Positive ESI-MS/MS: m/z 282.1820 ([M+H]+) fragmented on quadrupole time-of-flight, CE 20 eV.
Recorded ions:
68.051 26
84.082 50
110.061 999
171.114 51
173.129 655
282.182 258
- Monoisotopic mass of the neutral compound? 281.1739
- Precursor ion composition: C14H24N3O3+
- Give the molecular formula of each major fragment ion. 173.129 C8H17N2O2+, 171.114 C8H15N2O2+, 110.061 C6H8NO+
- Write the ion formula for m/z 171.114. C8H15N2O2+
- Identify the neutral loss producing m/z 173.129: C6H7NO
- Key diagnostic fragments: 84.082 = tetrahydropyridinium (piperidine type)
- Which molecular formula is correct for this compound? C14H23N3O3
- Calculate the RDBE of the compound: 5
- Functional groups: tertiary amine, carbamate, piperidine
- Structure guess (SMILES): CCOC(=O)NC1CCCN(Cc2c(C)noc2C)C1
- Which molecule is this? ethyl N-{1-[(3,5-dimethyl-1,2-oxazol-4-yl)methyl]piperidin-3-yl}carbamate
